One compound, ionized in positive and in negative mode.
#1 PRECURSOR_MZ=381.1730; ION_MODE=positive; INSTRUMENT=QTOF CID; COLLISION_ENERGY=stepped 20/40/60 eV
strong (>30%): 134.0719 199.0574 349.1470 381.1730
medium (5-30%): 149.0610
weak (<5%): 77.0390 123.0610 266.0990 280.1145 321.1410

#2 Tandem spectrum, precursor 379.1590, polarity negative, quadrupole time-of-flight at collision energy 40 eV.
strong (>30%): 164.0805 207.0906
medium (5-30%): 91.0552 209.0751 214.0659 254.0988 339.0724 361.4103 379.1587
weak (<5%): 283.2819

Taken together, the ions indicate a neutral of 380.1657 from 381.1730 as [M+H]+; 380.1663 from 379.1590 as [M-H]-.
Question: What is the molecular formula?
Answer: C18H22F2N4O3
Question: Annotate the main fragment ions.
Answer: from the [M+H]+ precursor, 349.1470 C17H19F2N4O2+; 199.0574 C10H9F2O2+; 123.0610 C8H8F+
Question: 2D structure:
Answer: FC(F)Oc1c(C)cc(C(=O)NC2CCc3nc(COC)nn3C2)cc1C
